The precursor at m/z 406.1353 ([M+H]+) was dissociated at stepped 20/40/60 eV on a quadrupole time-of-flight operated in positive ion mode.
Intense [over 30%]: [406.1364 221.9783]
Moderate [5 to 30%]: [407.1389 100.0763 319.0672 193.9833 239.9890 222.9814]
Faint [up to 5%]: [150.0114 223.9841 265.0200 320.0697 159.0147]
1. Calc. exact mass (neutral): 405.1278
2. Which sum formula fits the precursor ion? C20H25ClN3O2S+
3. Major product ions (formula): 319.0672 C16H16ClN2OS+; 221.9783 C10H5ClNOS+; 100.0763 C5H10NO+
4. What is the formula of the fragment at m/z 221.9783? C10H5ClNOS+
5. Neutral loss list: C4H9NO (morpholine) to 319.0672
6. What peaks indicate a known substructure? 100.0763 = methylene-morpholinium
7. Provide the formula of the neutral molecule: C20H24ClN3O2S
8. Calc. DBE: 10
9. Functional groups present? amide, tertiary amine, benzene ring, piperidine, morpholine, thiazole, aryl chloride
10. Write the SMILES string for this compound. O=C(c1csc(-c2ccc(Cl)cc2)n1)N1CCCC(CN2CCOCC2)C1
